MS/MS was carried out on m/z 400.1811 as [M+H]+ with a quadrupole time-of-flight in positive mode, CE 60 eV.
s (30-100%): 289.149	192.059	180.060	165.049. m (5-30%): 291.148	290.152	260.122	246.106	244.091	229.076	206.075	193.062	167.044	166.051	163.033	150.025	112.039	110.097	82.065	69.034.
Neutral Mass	399.1729
Precursor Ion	C20H26N5O2S+
Fragments	289.149 C15H21N4S+; 244.091 C13H14N3S+; 192.059 C9H10N3S+; 180.060 C8H10N3S+; 165.049 C8H9N2S+
Formula	C20H25N5O2S
Rdbe	11
Groups	amide; lactam; aniline nitrogen; pyrrolidine; thiophene; pyrimidine
Smiles	C1C2CN(c3ncnc4sc(CC)cc34)CC2(C)CN1C(=O)C1CCNC1=O
